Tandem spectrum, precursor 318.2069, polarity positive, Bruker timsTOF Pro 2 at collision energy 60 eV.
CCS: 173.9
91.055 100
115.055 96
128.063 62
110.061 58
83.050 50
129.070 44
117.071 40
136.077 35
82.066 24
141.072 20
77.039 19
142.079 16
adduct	[M+H]+
formula	C19H27NO3
fragments	128.063 C10H8+, 115.055 C9H7+, 91.055 C7H7+
diagnostic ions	91.055 = benzyl/tropylium; 77.039 = phenyl
smiles	CCOCC1(C(=O)N2CCC(c3ccccc3)C(CO)C2)CC1
